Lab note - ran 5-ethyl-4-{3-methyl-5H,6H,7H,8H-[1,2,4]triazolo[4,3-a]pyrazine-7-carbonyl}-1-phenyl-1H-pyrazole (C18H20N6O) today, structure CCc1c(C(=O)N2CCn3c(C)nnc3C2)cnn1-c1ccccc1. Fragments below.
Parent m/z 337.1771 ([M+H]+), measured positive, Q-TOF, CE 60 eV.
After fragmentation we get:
major: 184.064 / 199.087 [C12H11N2O+] / 156.069 [C10H8N2+]
moderate: 183.056 [C11H7N2O+] / 116.050 / 155.060 [C10H7N2+] / 77.038 [C6H5+] / 130.065 / 132.081 / 137.083 [C6H9N4+] / 145.053 [C7H5N4+] / 129.058 / 144.081 / 171.056 [C10H7N2O+] / 171.091 [C11H11N2+] / 169.076 [C11H9N2+] / 147.092 / 110.072 [C5H8N3+] / 104.049 / 143.074
CCS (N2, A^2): 186.4
